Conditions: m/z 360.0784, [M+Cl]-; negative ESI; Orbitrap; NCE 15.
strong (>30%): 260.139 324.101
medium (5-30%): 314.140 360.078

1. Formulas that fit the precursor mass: C9H20ClN7O2S (+0.7 ppm), C12H21F2N3OS2 (-1.3 ppm), C14H19N3O4S (-1.9 ppm), C10H12F5N7 (+4.8 ppm); 27 CHNOPSFCl formulas within 5 ppm
2. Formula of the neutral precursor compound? C14H19N3O4S
3. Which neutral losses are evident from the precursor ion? ClH (hydrogen chloride) to 324.101
4. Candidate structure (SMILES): Cc1cc2c(cc1NC(=O)C1CCOC1)N(C)S(=O)(=O)N2C
